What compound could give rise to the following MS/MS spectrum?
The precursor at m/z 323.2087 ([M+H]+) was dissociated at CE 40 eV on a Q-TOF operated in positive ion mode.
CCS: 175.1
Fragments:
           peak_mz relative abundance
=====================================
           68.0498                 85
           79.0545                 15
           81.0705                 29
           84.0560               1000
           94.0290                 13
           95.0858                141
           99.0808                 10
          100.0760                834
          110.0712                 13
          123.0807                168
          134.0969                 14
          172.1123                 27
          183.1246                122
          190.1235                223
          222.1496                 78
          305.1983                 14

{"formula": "C16H26N4O3", "groups": "amide; alcohol; methoxy; pyrrolidine", "smiles": "COC1CC(c2nncn2C)N(C(=O)CC2(O)CCCCC2)C1", "name": "2-(1-hydroxycyclohexyl)-1-[(2S,4R)-4-methoxy-2-(4-methyl-4H-1,2,4-triazol-3-yl)pyrrolidin-1-yl]ethan-1-one"}
